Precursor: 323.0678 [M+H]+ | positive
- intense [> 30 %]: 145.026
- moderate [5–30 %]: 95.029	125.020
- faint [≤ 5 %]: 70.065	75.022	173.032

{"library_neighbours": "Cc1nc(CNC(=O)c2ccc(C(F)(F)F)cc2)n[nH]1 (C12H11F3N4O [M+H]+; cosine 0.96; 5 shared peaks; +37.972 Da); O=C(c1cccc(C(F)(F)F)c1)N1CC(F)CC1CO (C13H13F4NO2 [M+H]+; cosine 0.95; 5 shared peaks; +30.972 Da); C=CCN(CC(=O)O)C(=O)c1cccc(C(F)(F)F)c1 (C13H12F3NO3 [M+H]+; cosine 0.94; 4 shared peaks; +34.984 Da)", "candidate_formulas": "C12H13F3N2O3S (+1.9 ppm), C11H12F2N2O7 (-2.3 ppm), C8H20Cl2N4O3S (-8.7 ppm); 95 CHNOPSFCl formulas within 10 ppm", "formula": "C12H13F3N2O3S", "precursor_ion": "C12H14F3N2O3S+", "fragments": "145.026 C7H4F3+, 125.020 C7H3F2+, 70.065 C4H8N+", "smiles": "C=CCN(CC(N)=O)S(=O)(=O)c1cccc(C(F)(F)F)c1", "name": "2-[N-(prop-2-en-1-yl)-3-(trifluoromethyl)benzenesulfonamido]acetamide", "instrument": "Bruker timsTOF Pro 2", "collision_energy": "60 eV", "ccs": "166.4"}
